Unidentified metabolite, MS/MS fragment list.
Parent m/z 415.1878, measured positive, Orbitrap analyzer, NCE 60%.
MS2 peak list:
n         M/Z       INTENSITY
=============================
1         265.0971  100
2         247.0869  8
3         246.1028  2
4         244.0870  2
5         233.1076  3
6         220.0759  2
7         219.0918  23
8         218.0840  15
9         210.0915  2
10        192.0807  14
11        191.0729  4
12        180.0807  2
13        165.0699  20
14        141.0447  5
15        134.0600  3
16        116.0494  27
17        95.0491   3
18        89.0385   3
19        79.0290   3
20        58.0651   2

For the [M+H]+ case the neutral comes to 415.1878 - 1.0073 = 414.1805 Da.
Got 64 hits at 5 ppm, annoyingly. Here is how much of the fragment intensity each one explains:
C14H24FN10O2P 0.0 ppm, 94%
C23H22N6O2 +0.2 ppm, 100%
C20H23FN6O3 -2.5 ppm, 99%
C11H25F2N10O3P -2.8 ppm, 85%
Result: C23H22N6O2 (+0.2 ppm, RDBE 16). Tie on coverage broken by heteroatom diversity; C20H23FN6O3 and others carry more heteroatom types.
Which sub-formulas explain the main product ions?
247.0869 C16H11N2O+, loss of C7H12N4O
219.0918 C15H11N2+, loss of C8H12N4O2
218.0840 C15H10N2+, loss of C8H13N4O2
141.0447 C9H5N2+, loss of C14H18N4O2
Q: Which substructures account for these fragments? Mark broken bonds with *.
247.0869 *C(=O)c1cc(-c2ccccc2)n(-c2ccccc2)n1
219.0918 *c1cc(-c2ccccc2)n(-c2ccccc2)n1
218.0840 *c1cc(-c2ccccc2)n(-c2ccccc2)n1
Everything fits CN(C)C(=O)Cn1ccc(NC(=O)c2cc(-c3ccccc3)n(-c3ccccc3)n2)n1, a C23H22N6O2 molecule.
